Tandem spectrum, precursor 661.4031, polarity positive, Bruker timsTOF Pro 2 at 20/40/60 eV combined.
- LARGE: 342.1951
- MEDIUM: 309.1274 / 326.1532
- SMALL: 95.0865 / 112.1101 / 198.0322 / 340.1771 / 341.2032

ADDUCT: [2M+Na]+
NEUTRAL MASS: 319.2060
FORMULA: C18H26FN3O
RDBE: 7
GROUPS: amide; primary amine; tertiary amine; benzene ring; piperidine; aryl fluoride
SMILES: NC1CCN(C(=O)C2CCCCN2Cc2ccc(F)cc2)CC1
